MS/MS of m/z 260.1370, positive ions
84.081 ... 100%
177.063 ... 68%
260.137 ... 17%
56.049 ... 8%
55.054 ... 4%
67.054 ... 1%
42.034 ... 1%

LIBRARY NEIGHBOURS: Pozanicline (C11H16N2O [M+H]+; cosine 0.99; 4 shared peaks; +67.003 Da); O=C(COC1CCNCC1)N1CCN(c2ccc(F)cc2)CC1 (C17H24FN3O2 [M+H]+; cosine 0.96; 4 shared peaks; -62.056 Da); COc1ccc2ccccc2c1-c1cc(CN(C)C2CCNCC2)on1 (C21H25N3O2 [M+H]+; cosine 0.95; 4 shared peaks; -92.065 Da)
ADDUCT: [M+H]+
CANDIDATE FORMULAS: C12H16F3N3 (+0.4 ppm), C10H13N9 (+1.3 ppm), C7H14FN9O (-3.1 ppm), C9H17F4N3O (-4.1 ppm)
FORMULA: C12H16F3N3
PRECURSOR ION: C12H17F3N3+
DIAGNOSTIC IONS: 84.081 = tetrahydropyridinium (piperidine type)
SMILES: n1ccc(N(C)C2CCNCC2)cc1C(F)(F)F
INSTRUMENT: Orbitrap ID-X
COLLISION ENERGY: 20% (normalized)
